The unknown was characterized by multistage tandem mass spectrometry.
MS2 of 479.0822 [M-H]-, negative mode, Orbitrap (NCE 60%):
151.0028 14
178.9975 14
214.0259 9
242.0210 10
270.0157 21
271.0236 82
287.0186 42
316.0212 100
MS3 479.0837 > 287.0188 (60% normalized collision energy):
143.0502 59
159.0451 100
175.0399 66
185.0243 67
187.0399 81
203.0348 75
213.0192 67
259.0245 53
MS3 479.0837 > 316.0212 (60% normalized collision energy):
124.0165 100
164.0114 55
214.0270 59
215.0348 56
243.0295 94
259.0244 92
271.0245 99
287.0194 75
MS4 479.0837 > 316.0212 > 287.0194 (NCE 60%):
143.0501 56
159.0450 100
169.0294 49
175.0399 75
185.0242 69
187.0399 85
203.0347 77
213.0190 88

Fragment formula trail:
C21H19O13- -(C7H12O6)-> C14H7O7-
C21H19O13- -(C6H11O5)-> C15H8O8- -(CHO)-> C14H7O7-
Q: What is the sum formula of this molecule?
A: C21H20O13
Q: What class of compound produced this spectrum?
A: Flavonoids / Flavonoid glycosides
Q: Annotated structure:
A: O=c1c(OC2OC(CO)C(O)C(O)C2O)c(-c2cc(O)c(O)c(O)c2)oc2cc(O)cc(O)c12
Q: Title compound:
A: myricetin-3-O-hexoside
